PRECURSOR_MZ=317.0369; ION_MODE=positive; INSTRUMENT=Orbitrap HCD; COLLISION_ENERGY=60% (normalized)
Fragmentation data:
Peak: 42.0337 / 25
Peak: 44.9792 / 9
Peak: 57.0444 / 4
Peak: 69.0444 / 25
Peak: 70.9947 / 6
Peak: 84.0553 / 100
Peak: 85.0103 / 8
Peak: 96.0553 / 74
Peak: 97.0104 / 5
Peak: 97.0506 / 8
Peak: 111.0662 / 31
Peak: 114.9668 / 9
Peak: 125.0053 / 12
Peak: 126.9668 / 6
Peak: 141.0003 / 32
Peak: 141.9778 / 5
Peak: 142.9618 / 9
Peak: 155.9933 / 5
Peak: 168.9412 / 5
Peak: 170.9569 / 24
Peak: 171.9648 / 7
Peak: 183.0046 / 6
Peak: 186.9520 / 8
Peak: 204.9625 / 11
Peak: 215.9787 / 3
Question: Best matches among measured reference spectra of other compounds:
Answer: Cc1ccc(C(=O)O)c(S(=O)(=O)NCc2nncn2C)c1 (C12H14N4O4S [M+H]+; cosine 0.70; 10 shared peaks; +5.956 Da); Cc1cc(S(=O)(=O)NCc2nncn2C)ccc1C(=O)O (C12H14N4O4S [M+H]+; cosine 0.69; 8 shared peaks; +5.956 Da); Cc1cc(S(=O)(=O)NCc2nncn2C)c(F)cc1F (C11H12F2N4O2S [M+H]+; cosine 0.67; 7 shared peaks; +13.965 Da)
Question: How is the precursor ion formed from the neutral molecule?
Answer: [M+H]+
Question: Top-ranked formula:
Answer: C10H12N4O4S2
Question: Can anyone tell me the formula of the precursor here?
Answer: C10H13N4O4S2+
Question: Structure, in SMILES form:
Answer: Cc1csc(C(=O)O)c1S(=O)(=O)NCc1nncn1C
